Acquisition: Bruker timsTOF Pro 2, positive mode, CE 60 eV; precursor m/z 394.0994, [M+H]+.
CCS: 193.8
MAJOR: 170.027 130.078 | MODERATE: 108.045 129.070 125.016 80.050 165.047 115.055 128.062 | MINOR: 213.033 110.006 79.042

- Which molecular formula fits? C18H20ClN3O3S
- Assigned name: 3-(3-chlorophenyl)-N-[(3-methanesulfonylpyridin-2-yl)methyl]pyrrolidine-1-carboxamide
- Report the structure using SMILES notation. CS(=O)(=O)c1cccnc1CNC(=O)N1CCC(c2cccc(Cl)c2)C1
